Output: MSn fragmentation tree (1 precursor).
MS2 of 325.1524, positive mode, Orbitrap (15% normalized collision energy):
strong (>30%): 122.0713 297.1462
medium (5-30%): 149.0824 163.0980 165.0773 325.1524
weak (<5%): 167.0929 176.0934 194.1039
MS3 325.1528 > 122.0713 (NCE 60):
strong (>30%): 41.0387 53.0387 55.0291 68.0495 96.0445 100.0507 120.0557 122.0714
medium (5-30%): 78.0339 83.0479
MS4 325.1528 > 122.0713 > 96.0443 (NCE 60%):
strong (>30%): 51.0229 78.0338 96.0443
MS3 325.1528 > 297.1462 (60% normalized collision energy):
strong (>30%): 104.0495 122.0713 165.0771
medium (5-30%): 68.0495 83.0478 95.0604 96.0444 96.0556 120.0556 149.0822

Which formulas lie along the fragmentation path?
C15H17N8O+ -(C9H9N5O)-> C6H8N3+
C15H17N8O+ -(N2)-> C15H17N6O+
Question: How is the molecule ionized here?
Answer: [M+H]+
Question: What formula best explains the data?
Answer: C15H16N8O
Question: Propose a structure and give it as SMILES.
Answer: O=C(Cn1nnc(-c2ccccc2)n1)NC1CCc2ncnn2C1
